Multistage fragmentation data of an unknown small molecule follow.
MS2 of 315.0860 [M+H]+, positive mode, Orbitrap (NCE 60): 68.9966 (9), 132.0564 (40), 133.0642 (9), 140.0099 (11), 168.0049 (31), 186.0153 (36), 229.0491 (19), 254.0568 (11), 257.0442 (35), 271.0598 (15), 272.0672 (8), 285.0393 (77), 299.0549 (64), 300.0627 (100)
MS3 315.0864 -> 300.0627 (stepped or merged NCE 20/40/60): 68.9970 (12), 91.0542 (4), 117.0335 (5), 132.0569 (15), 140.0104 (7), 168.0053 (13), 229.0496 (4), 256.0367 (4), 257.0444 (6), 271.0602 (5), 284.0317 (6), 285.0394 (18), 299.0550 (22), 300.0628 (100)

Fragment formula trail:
C17H15O6+ -(CH3)-> C16H12O6+
Q: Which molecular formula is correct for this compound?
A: C17H14O6
Q: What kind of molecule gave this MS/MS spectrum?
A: Phenylpropanoids and polyketides > Isoflavonoids
Q: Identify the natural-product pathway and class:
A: Shikimates and Phenylpropanoids; Isoflavonoids; Isoflavones
Q: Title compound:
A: Irisolidone
Q: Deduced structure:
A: COc1ccc(-c2coc3cc(O)c(OC)c(O)c3c2=O)cc1
Q: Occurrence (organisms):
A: Pueraria montana, Iris tingitana and others
